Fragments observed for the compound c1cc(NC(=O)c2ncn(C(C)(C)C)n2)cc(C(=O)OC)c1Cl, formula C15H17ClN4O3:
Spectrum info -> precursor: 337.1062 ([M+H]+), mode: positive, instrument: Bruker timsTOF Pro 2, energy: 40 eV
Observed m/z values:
179.9853 100 C8H3ClNO2+
249.0180 35 C10H6ClN4O2+
96.0197 29 C3H2N3O+
221.0234 4
154.0059 3 C7H5ClNO+
263.0346 3 C11H8ClN4O2+
123.9955 3 C6H3ClN+
151.9912 2 C7H3ClNO+
Collision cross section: 274.1
